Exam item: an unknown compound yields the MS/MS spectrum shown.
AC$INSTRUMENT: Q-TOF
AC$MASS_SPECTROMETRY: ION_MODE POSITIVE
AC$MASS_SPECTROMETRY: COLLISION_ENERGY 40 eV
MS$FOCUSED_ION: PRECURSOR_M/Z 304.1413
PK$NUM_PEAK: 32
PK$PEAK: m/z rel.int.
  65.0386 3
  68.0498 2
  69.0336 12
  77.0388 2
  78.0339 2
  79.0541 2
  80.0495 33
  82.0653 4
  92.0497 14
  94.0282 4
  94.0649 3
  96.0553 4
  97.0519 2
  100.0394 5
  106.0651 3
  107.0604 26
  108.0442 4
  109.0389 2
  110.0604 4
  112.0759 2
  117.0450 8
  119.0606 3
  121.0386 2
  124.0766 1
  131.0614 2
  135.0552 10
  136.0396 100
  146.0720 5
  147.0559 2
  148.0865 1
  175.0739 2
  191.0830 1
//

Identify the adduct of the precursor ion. [M+H]+. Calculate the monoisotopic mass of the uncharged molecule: 303.1331. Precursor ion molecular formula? C14H18N5O3+. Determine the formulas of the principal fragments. 136.0396 C7H6NO2+; 107.0604 C6H7N2+; 80.0495 C5H6N+. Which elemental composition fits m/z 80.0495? C5H6N+. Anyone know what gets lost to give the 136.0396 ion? C7H12N4O. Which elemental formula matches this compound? C14H17N5O3. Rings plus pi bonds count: 9. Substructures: amide; methoxy; pyrrolidine. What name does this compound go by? 4-[(3S,4S)-1-(5-cyclopropyl-1,2-oxazole-3-carbonyl)-4-methoxypyrrolidin-3-yl]-1H-1,2,3-triazole. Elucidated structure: COC1CN(C(=O)c2cc(C3CC3)on2)CC1c1c[nH]nn1.
